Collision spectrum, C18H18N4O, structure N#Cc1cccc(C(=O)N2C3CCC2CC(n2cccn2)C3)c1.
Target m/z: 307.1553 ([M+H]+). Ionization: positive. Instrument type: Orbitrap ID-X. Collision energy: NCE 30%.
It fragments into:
STRONG [over 30%] at m/z 130.0283 239.1178.
MEDIUM [5 to 30%] at m/z 93.0694 307.1558.
WEAK [up to 5%] at m/z 147.0549.
